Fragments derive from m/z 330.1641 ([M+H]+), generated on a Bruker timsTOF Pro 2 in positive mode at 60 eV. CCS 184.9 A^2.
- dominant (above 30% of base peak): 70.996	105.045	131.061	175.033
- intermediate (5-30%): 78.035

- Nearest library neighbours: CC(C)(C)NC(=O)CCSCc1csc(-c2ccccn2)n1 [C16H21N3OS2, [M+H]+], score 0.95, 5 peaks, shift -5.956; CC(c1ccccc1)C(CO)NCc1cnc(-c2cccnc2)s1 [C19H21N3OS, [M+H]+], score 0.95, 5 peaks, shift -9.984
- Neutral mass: 329.1562
- Formula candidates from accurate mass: C18H23N3OS (+1.9 ppm), C16H28NO2PS (-3.1 ppm), C10H22ClF2N7O (+7.8 ppm); 40 CHNOPSFCl formulas within 10 ppm
- Neutral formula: C18H23N3OS
- Which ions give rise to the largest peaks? 175.033 C9H7N2S+, 78.035 C5H4N+
- Name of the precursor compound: 2-ethoxy-6-{[2-(pyridin-2-yl)-1,3-thiazol-5-yl]methyl}-6-azaspiro[3.4]octane
- Structure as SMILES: CCOC1CC2(CCN(Cc3cnc(-c4ccccn4)s3)C2)C1
